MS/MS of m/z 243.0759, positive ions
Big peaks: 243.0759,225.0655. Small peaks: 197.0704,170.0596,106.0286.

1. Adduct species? [M+H]+
2. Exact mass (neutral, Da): 242.0691
3. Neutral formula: C13H10N2O3
4. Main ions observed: 225.0655 C13H9N2O2+, 106.0286 C6H4NO+
5. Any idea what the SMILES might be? O=C(O)c1cccc(NC(=O)c2cccnc2)c1
6. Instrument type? Orbitrap ID-X
7. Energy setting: 20% (normalized)
